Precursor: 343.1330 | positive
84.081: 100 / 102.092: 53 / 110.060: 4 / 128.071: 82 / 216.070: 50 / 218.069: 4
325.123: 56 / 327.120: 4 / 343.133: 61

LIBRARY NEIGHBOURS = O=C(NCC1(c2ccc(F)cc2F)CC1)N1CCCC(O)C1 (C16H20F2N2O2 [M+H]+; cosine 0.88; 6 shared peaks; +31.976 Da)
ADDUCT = [M+H]+
NEUTRAL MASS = 342.1249
FORMULA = C15H22N2O5S
FRAGMENTS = 325.123 C15H21N2O4S+, 218.069 C11H10N2O3+, 216.070 C9H14NO3S+, 128.071 C6H10NO2+, 110.060 C6H8NO+, 102.092 C5H12NO+, 84.081 C5H10N+
NEUTRAL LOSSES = H2O (water) to 325.123
SMILES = CS(=O)(=O)c1ccc(OCCNC(=O)N2CCCC(O)C2)cc1
INSTRUMENT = Bruker timsTOF Pro 2
COLLISION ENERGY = 20 eV
CCS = 169.2
